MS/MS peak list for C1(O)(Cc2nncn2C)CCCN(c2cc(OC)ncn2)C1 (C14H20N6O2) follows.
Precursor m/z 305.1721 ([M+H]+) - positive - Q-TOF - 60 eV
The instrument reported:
Peak m/z	138.0670	208.1090	136.0511	149.0723	96.0814	152.0824	109.0402	137.0590
Abundance	999	759	663	425	404	338	312	305
